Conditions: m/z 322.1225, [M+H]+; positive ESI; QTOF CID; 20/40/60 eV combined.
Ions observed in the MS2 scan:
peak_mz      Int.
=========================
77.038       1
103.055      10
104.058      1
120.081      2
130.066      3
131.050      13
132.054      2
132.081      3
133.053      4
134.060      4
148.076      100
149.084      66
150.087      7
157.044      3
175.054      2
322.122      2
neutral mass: 321.1147
formula: C15H19N3O3S
smiles: c1cc(O)c2c(c1)CCCN2S(=O)(=O)c1cn(C(C)C)cn1
